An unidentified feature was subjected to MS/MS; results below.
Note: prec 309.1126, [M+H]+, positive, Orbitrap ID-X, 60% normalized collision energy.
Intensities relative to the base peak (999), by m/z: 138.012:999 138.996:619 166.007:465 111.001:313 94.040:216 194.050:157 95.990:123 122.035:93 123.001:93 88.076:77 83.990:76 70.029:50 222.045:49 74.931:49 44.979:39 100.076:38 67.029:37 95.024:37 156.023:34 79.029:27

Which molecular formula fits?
C12H16N6O2S
Compound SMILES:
c12ncnc(SCC(=O)N3CCOCC3)c1nnn2CC
